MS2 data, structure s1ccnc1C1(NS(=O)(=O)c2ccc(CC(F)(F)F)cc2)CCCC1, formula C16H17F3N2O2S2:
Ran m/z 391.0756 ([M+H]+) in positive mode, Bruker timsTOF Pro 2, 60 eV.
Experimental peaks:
30-100%:
86.006 [C3H4NS+] / 152.054
5-30%:
98.007 / 123.015 / 124.022 / 137.030 / 150.038
0-5%:
136.022
CCS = 181.7
